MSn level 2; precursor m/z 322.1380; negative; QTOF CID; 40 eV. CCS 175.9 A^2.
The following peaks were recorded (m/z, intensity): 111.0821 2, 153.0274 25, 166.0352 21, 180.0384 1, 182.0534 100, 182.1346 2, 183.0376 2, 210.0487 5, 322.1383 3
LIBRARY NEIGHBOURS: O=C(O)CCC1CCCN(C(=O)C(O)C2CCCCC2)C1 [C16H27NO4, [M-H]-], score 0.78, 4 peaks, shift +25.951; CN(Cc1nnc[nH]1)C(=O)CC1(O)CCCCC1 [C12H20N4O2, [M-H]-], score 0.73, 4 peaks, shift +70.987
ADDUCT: [M-H]-
FORMULA: C16H19F2N3O2
FRAGMENTS: 182.0534 C8H6F2N3-; 166.0352 C8H4F2N2-; 153.0274 C7H3F2N2-
SMILES: O=C(NCc1nc2c(F)c(F)ccc2[nH]1)C(O)C1CCCCC1
